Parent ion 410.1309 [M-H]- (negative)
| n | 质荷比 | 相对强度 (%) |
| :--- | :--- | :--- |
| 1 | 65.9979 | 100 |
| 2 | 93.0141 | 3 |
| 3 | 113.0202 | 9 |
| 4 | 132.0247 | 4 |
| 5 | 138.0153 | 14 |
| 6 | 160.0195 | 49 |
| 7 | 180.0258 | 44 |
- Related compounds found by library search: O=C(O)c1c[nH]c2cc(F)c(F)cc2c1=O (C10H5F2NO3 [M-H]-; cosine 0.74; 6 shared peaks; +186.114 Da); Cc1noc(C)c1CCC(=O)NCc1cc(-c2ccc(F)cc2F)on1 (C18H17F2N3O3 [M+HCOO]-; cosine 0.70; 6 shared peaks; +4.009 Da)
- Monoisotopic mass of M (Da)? 411.1394
- What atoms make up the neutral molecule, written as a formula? C22H19F2N3O3
- Fragment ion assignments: 132.0247 C8H3FN-; 113.0202 C6H3F2-; 93.0141 C6H2F-; 65.9979 C3NO-
- RDBE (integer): 14
- Enter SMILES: Cc1ccc(N2CC(C(=O)NCc3cc(-c4ccc(F)cc4F)on3)CC2=O)cc1
- MS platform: Orbitrap ID-X
- Energy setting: NCE 60%
